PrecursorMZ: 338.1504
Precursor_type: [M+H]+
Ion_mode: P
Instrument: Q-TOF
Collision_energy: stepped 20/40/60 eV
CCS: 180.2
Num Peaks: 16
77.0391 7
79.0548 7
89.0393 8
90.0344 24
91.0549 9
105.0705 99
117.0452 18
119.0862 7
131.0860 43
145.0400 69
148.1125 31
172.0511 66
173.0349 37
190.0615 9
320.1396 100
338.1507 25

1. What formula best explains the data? C19H19N3O3
2. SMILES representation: Cc1cccc(CC(CO)NC(=O)c2n[nH]c3ccccc3c2=O)c1
3. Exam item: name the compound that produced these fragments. N-[1-hydroxy-3-(3-methylphenyl)propan-2-yl]-4-oxo-1,4-dihydrocinnoline-3-carboxamide
